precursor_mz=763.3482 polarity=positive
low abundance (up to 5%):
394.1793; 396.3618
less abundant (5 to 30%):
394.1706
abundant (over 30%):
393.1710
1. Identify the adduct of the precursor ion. [2M+Na]+
2. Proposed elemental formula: C20H23FN4O2
3. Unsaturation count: 11
4. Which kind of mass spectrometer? Bruker timsTOF Pro 2
5. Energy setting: 40 eV
6. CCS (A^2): 278.4
